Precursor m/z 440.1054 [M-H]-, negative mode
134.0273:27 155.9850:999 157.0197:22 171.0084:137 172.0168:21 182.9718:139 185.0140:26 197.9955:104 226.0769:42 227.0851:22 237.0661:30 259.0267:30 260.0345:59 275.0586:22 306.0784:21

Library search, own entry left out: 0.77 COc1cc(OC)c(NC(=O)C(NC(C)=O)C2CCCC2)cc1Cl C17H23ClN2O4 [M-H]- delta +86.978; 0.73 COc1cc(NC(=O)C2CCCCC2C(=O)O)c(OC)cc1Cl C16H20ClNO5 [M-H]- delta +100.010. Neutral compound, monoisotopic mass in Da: 441.1125. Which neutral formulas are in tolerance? C19H24ClN3O5S (+0.4 ppm), C16H22ClF6NO4 (-3.4 ppm), C16H21FN7O3PS (-4.9 ppm); 137 CHNOPSFCl formulas within 5 ppm. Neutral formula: C19H24ClN3O5S. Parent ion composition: C19H23ClN3O5S-. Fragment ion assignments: 197.9955 C8H5ClNO3-. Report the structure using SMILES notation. COc1cc(OC)c(NC(=O)c2[nH]c(C)c(S(=O)(=O)N3CCCC3)c2C)cc1Cl. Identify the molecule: N-(5-CHLORO-2,4-DIMETHOXYPHENYL)-3,5-DIMETHYL-4-(PYRROLIDINE-1-SULFONYL)-1H-PYRROLE-2-CARBOXAMIDE. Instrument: Orbitrap ID-X. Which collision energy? NCE 60.
